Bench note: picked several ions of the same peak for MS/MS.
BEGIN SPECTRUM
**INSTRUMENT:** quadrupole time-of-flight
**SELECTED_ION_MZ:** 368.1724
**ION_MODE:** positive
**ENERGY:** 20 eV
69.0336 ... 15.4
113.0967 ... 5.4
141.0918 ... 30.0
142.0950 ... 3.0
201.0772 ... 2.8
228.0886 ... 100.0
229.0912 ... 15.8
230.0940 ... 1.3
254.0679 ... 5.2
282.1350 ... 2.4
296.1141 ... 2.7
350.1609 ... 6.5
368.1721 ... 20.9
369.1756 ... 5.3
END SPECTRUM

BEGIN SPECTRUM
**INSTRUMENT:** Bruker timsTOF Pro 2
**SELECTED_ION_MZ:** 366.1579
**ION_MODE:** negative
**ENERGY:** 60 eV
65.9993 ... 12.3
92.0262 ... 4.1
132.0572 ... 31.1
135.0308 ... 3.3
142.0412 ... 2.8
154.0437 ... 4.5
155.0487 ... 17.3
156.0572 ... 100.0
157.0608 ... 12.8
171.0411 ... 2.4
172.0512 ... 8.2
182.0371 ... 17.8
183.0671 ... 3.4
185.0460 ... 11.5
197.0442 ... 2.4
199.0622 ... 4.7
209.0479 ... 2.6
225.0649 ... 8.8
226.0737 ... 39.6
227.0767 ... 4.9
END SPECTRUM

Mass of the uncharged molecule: 367.1651 from 368.1724 as [M+H]+; 367.1652 from 366.1579 as [M-H]-.
1. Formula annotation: C19H21N5O3
2. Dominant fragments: from the [M+H]+ precursor, 350.1609 C19H20N5O2+; 228.0886 C11H10N5O+; 141.0918 C8H13O2+; 113.0967 C7H13O+; 69.0336 C4H5O+
3. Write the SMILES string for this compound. CC(C)C1OCCC1C(=O)Nc1ccccc1-n1ncc2c(=O)[nH]cnc21
